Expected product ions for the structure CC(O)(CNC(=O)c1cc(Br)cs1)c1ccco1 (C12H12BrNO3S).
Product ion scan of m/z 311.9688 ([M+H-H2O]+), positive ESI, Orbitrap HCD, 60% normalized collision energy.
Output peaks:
m_z: [81.987, 99.997, 116.933, 188.900]
abundance: [59, 97, 51, 999]
